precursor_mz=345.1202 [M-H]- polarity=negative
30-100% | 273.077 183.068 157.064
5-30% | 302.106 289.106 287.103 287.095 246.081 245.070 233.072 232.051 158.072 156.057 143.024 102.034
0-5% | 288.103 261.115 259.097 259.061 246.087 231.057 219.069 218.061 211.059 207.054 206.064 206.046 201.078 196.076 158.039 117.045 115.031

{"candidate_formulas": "C19H23ClN2S (+1.2 ppm), C10H19N8O4P (+2.3 ppm), C10H27N4O3PS2 (+3.6 ppm), C17H14N8O (-4.6 ppm); 75 CHNOPSFCl formulas within 10 ppm", "formula": "C17H14N8O", "fragments": "259.097 C16H11N4-, 183.068 C10H7N4-, 158.072 C9H8N3-, 156.057 C9H6N3-, 102.034 C7H4N-", "smiles": "n1nn[nH]c1-c1cccc(NC(=O)c2cccc(-c3n[nH]c(C)n3)c2)c1", "name": "3-(5-methyl-1H-1,2,4-triazol-3-yl)-N-[3-(1H-1,2,3,4-tetrazol-5-yl)phenyl]benzamide", "instrument": "Bruker timsTOF Pro 2", "collision_energy": "40 eV", "ccs": "177.3"}
